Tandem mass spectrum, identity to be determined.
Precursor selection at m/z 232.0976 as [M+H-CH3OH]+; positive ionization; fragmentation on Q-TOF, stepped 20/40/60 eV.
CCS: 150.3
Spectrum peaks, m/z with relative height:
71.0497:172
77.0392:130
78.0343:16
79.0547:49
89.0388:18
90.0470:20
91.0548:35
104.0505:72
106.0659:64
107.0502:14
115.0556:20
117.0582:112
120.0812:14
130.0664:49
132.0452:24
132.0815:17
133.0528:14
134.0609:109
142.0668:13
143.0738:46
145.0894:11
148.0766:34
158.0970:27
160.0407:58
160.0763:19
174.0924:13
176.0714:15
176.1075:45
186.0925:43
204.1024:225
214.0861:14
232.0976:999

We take [M+H-CH3OH]+, so the intact neutral weighs 232.0976 + 31.0189 = 263.1165 Da.
Candidate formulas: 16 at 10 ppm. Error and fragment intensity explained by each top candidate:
C14H17NO4 +3.0 ppm, 100%
C8H18N5O3P +6.9 ppm, 100%
C7H14FN7O3 +8.8 ppm, 100%
Parsimony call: C14H17NO4 (+3.0 ppm, RDBE 7) beats C8H18N5O3P, which covers the fragments equally but needs more heteroatom kinds.
Annotated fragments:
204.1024 C12H14NO2+, loss of carbon monoxide (CO)
160.0407 C9H6NO2+, loss of C4H8O
134.0609 C8H8NO+, loss of C5H6O2
130.0664 C9H8N+, loss of C4H6O3
117.0582 C8H7N+, loss of C5H7O3
106.0659 C7H8N+, loss of C6H6O3
104.0505 C7H6N+, loss of C6H8O3
77.0392 C6H5+, loss of C7H9NO3; phenyl
71.0497 C4H7O+, loss of C9H7NO2
Fragment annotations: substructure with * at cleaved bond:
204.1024 *c1ccc(C)c(NC(=O)C2CCCO2)c1
160.0407 *C(=O)Nc1cc(C(*)=O)ccc1C
106.0659 *Nc1cc(*)ccc1C
104.0505 *Nc1cc(*)ccc1C
The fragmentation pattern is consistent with COC(=O)c1ccc(C)c(NC(=O)C2CCCO2)c1, formula C14H17NO4.
